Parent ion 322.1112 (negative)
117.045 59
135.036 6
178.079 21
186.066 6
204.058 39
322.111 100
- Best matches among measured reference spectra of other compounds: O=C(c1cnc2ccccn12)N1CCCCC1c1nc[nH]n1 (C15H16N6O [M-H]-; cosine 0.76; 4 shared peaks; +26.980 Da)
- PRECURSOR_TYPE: [M-H]-
- Elemental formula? C17H14FN5O
- Key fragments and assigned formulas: 204.058 C10H7FN3O-, 186.066 C10H8N3O-, 178.079 C9H9FN3-, 135.036 C7H4FN2-, 117.045 C7H5N2-
- Translate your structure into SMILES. N#Cc1c(F)cccc1NCCNC(=O)c1c[nH]c2ncccc12
- Instrument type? Bruker timsTOF Pro 2
- Collision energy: 20 eV
- Collision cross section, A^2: 176.8
